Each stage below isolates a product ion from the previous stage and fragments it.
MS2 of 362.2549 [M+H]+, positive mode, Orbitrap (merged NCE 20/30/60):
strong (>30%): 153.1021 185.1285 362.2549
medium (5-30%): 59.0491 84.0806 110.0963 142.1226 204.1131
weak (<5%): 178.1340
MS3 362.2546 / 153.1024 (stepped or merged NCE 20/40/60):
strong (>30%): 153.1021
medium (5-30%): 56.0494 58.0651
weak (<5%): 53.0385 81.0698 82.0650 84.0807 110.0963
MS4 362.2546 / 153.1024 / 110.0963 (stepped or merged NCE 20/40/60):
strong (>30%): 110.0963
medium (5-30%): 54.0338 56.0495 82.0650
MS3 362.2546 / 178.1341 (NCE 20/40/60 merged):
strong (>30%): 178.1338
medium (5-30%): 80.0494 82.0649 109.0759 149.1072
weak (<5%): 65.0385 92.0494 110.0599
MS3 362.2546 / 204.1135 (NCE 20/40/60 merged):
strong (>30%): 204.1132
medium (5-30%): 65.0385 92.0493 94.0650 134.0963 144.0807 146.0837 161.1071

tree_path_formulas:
C19H32N5O2+, minus C11H19N3O gives C8H13N2O+, minus CHNO gives C7H12N+
C19H32N5O2+, minus C9H16N2O2 gives C10H16N3+
C19H32N5O2+, minus C8H18N2O gives C11H14N3O+
1. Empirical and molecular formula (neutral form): C19H31N5O2
2. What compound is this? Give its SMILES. COCCN1CCC(NC(=O)N2CCc3cnc(C(C)C)nc3C2)CC1
